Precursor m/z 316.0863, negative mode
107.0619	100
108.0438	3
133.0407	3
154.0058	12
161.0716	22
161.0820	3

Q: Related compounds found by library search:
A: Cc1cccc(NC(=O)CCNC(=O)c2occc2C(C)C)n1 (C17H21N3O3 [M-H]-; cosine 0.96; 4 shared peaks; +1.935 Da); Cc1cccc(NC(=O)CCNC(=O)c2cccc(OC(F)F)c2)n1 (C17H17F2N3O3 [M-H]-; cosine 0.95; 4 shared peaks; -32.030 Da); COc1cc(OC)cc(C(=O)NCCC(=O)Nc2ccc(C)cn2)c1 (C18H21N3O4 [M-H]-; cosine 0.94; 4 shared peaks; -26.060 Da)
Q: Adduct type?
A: [M-H]-
Q: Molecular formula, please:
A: C16H16ClN3O2
Q: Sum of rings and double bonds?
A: 10
Q: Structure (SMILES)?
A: Cc1ccc(NC(=O)CCNC(=O)c2ccc(Cl)cc2)nc1
Q: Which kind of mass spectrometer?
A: Bruker timsTOF Pro 2
Q: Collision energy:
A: 40 eV
Q: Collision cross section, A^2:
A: 175.4
